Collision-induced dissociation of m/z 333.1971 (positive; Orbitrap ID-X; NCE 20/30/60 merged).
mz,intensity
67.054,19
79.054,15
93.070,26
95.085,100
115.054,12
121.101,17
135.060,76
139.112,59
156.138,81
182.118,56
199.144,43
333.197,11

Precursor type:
[M+H]+
So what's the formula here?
C19H25FN2O2
Annotated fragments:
182.118 C10H16NO2+, 156.138 C9H18NO+, 139.112 C9H15O+, 135.060 C9H8F+, 95.085 C7H11+
m/z 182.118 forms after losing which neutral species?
C9H10FN
What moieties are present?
urea; benzene ring; aryl fluoride
Canonical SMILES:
N(C(=O)NC1CCc2c(F)cccc21)C1CCCC12CCOCC2
